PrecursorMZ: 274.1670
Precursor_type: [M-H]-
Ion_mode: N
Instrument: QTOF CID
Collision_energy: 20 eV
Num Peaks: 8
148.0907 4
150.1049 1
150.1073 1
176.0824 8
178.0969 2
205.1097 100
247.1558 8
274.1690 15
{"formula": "C14H21N5O", "neutral_losses": "CHN (hydrogen cyanide) to 247.1558", "smiles": "n12ccnc1CCC(CNC(=O)NCC(C)(C)C#N)C2"}
